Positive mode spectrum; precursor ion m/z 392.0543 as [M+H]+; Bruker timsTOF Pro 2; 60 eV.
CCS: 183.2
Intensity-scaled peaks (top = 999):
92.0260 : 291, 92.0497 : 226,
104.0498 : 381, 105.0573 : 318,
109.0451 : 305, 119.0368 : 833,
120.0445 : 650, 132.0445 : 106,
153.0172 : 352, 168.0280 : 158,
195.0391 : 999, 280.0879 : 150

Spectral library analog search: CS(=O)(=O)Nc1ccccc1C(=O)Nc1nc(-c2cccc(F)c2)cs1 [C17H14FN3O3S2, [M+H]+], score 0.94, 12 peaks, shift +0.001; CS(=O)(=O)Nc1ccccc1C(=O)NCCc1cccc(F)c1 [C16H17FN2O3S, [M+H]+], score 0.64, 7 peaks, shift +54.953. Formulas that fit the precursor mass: C17H14FN3O3S2 (+2.5 ppm), C16H11ClFN5O4 (-3.4 ppm), C16H10FN3O8 (+4.7 ppm), C11H16ClF6NO3S (+6.8 ppm), C13H8F2N9O2P (-9.3 ppm); 189 CHNOPSFCl formulas within 10 ppm. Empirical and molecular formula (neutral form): C17H14FN3O3S2. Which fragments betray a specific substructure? 109.0451 = fluorobenzyl. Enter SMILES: CS(=O)(=O)Nc1ccccc1C(=O)Nc1nc(-c2ccccc2F)cs1. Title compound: N-[4-(2-fluorophenyl)-1,3-thiazol-2-yl]-2-methanesulfonamidobenzamide.
